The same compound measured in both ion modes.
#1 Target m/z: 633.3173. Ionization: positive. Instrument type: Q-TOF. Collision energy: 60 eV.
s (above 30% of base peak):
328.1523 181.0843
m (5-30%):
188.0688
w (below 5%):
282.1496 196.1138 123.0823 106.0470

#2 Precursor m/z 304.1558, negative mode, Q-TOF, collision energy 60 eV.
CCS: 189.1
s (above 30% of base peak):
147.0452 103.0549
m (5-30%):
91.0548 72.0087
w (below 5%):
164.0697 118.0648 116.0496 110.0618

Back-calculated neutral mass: 305.1640 from 633.3173 as [2M+Na]+; 305.1631 from 304.1558 as [M-H]-.
FORMULA	C17H23NO4
FRAGMENTS	from the [2M+Na]+ precursor, 328.1523 C17H23NNaO4+; 196.1138 C14H14N+; 188.0688 C9H11NNaO2+
SMILES	CC1CCC(CCC(=O)NC(Cc2ccccc2)C(=O)O)O1
